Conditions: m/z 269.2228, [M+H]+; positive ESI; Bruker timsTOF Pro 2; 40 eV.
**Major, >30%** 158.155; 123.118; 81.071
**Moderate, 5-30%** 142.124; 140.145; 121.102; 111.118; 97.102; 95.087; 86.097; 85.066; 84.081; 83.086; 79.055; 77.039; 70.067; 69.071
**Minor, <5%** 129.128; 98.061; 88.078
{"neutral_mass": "268.2151", "precursor_ion": "C15H29N2O2+", "fragments": "158.155 C9H20NO+; 123.118 C9H15+; 81.071 C6H9+", "formula": "C15H28N2O2", "rdbe": "3", "groups": "urea", "name": "1-{[(2S,3R)-2-tert-butyloxolan-3-yl]methyl}-3-[(2-methylcyclopropyl)methyl]urea", "smiles": "C1(C)CC1CNC(=O)NCC1CCOC1C(C)(C)C"}
